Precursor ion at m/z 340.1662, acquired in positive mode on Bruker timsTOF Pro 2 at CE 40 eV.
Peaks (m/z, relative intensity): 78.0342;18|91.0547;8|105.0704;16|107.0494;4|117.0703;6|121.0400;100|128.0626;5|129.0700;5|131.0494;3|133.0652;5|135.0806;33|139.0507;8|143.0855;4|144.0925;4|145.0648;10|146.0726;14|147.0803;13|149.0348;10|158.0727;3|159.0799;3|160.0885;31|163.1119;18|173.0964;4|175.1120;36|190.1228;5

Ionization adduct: [M+H]+
So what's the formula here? C19H21N3O3
Structure, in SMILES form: COc1ccc2c(c1)C(C)CN(C(=O)c1ccc(C(N)=O)cn1)CC2
Name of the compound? 6-(8-methoxy-1-methyl-2,3,4,5-tetrahydro-1H-3-benzazepine-3-carbonyl)pyridine-3-carboxamide
